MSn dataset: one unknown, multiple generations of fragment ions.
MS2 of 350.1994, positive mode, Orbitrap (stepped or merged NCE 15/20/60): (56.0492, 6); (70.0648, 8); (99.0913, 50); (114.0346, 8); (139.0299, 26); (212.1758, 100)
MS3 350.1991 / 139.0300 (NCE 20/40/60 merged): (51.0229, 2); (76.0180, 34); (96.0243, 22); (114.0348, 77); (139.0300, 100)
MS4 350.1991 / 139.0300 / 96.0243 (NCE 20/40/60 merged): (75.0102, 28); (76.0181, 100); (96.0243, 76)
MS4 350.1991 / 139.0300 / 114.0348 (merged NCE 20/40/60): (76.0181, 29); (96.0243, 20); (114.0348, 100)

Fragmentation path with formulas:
C17H25FN5O2+, minus C11H21N3O gives C6H4FN2O+, minus CHNO gives C5H3FN+
adduct: [M+H]+
formula: C17H24FN5O2
smiles: O=C(CN1CCN(C(=O)Nc2ccc(F)cn2)CC1)N1CCCCC1
